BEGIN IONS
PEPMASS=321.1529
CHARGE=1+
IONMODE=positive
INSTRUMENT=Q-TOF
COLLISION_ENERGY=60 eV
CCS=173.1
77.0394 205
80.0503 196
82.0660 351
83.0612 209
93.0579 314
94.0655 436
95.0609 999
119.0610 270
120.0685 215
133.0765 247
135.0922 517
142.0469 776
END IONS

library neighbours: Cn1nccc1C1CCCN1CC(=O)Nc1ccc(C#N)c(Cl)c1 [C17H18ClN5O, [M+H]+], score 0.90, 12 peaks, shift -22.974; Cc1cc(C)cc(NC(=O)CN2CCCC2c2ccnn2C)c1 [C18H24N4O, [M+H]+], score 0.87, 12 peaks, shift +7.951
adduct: [M+H]+
formula: C16H18F2N4O
smiles: Cn1nccc1C1CCCN1CC(=O)Nc1ccc(F)c(F)c1
